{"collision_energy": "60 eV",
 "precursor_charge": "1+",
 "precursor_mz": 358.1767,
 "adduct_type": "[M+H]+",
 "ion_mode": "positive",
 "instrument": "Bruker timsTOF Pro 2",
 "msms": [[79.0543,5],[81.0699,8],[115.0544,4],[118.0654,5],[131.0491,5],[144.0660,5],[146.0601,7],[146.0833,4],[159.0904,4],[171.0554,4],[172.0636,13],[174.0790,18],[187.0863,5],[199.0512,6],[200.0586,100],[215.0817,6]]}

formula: C19H23N3O4
smiles: COc1ccccc1-c1nn(C)cc1C(=O)NC1CCC(C(=O)O)CC1
